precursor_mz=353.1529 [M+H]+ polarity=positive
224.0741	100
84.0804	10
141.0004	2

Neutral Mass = 352.1457
Formula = C17H24N2O4S
Diagnostic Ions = 84.0804 = tetrahydropyridinium (piperidine type)
Smiles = O=C(NCC1CCCO1)C1CCCCN1S(=O)(=O)c1ccccc1
Instrument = Orbitrap ID-X
Collision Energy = NCE 30
